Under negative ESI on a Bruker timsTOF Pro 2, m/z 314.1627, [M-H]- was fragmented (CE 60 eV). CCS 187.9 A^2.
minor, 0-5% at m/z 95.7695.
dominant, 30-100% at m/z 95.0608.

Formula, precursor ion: C16H20N5O2-
Interpret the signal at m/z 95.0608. C5H7N2-
What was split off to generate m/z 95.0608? C11H13N3O2
Best-fit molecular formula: C16H21N5O2
Degree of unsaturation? 9
What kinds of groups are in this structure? amide; imide; aniline nitrogen; urea; benzene ring; pyrazole
What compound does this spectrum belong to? [2-({3-[(3,5-dimethyl-1H-pyrazol-1-yl)methyl]phenyl}amino)propanoyl]urea
Connectivity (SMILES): Cc1cc(C)n(Cc2cccc(NC(C)C(=O)NC(N)=O)c2)n1
